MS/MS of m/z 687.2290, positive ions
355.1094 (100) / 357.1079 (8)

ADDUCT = [2M+Na]+
FORMULA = C17H20N2O3S
SMILES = C1CCCc2sc(NC(=O)c3ccco3)c(C(=O)NCCC)c21
INSTRUMENT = Bruker timsTOF Pro 2
COLLISION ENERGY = 40 eV
CCS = 258.5
